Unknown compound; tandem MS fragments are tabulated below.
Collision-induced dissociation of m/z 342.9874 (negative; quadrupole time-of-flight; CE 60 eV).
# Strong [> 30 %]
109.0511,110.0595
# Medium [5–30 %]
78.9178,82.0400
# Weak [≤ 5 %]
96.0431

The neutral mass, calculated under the [M-H]- assumption, is 342.9874 + 1.0073 = 343.9947 Da.
Elemental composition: C11H13BrN4O2S, +1.2 ppm, RDBE 7.
How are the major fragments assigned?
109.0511 C4H5N4-, loss of C7H7BrO2S
82.0400 C3H4N3-, loss of C8H8BrNO2S
78.9178 Br-, loss of C11H12N4O2S; bromide
Substructure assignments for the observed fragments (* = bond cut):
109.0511 *Nc1nc(C)nn1C
This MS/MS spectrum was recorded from Cc1nc(NS(=O)(=O)Cc2ccc(Br)cc2)n(C)n1, which has the formula C11H13BrN4O2S.
